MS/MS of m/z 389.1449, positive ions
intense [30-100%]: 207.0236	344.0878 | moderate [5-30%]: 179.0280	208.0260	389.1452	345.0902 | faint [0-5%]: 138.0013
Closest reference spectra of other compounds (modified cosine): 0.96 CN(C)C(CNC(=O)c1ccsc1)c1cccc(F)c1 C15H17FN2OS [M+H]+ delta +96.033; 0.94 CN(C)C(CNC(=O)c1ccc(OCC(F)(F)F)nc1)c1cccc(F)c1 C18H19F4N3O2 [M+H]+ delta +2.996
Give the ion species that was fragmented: [M+H]+
Neutral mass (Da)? 388.1369
Which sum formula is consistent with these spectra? C19H21FN4O2S
Predicted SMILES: Cc1c(C(=O)NCC(c2cccc(F)c2)N(C)C)sc2ncn(C)c(=O)c12
Which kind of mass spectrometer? Bruker timsTOF Pro 2
CE: 20/40/60 eV combined
Collision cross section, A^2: 195.9
